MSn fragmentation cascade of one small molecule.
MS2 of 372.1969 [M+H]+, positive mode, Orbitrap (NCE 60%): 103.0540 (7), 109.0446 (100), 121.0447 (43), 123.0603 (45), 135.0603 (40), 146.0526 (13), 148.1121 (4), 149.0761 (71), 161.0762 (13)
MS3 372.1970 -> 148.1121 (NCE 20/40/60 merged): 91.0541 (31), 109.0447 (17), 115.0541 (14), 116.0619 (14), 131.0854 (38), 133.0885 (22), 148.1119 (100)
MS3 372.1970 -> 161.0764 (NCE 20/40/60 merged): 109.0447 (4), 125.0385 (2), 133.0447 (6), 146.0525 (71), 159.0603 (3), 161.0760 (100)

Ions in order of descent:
C22H27FNO3+ -(C12H13FO3)-> C10H14N+
C22H27FNO3+ -(C11H17NO3)-> C11H10F+
- Provide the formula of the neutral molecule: C22H26FNO3
- Propose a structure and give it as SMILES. Cc1cc(C)cc(C(O)CNC(=O)C2(c3ccc(F)cc3)CCOCC2)c1
- Identified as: N-[2-(3,5-dimethylphenyl)-2-hydroxyethyl]-4-(4-fluorophenyl)oxane-4-carboxamide
